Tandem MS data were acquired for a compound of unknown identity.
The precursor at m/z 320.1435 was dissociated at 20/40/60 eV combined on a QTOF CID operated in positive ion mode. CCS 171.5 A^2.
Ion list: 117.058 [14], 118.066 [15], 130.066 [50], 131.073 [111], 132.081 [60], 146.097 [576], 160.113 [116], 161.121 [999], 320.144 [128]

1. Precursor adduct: [M+H]+
2. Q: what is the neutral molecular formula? C16H21N3O2S
3. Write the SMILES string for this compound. CCc1cccc2c1N(S(=O)(=O)c1cn(C)c(C)n1)CCC2
